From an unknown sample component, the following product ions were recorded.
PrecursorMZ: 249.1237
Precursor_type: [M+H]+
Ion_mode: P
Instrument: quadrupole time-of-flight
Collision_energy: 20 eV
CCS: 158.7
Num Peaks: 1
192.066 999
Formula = C13H16N2O3
Smiles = CCC(=O)Nc1ccc(O)c(C(=O)NC2CC2)c1
